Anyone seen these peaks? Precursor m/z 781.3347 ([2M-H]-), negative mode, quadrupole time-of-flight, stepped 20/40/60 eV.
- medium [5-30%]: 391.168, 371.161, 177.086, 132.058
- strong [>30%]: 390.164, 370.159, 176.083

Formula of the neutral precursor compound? C20H23F2N3O3
What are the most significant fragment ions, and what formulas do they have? 176.083 C9H10N3O-
Unsaturation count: 10
Report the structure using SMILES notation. CC1Cc2c(C(=O)NC3(c4ccc(F)cc4F)CCOCC3)n[nH]c2C(C)O1
Name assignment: rac-(5R,7S)-N-[4-(2,4-difluorophenyl)oxan-4-yl]-5,7-dimethyl-1H,4H,5H,7H-pyrano[3,4-c]pyrazole-3-carboxamide
